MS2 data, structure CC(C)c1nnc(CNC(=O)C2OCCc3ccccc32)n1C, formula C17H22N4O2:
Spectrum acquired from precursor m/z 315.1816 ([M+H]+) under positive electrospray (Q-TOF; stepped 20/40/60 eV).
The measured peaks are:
moz = [77.0387, 79.0544, 91.0546, 103.0545, 105.0701, 111.0794, 115.0546, 124.0873, 126.1028, 133.0652, 138.1028, 315.1823];
ab = [63, 77, 48, 65, 223, 39, 72, 37, 30, 1000, 76, 621];
assignment = ["C6H5+", "C6H7+", "C7H7+", "C8H7+", "C8H9+", "", "C9H7+", "C6H10N3+", "C6H12N3+", "C9H9O+", "C7H12N3+", "C17H23N4O2+"]
